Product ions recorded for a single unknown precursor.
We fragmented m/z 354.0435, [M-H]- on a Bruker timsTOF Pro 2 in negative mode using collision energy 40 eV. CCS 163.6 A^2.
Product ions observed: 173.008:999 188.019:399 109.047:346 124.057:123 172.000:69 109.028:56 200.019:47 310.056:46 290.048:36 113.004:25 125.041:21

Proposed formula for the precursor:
C13H12F4NO4S-
m/z 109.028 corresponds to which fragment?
C4H4F3-
What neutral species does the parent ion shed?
CO2 (carbon dioxide) to 310.056
Which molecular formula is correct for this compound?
C13H13F4NO4S
Elucidated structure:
Cc1cc(F)cc(S(=O)(=O)N2CC(C(=O)O)C(C(F)(F)F)C2)c1
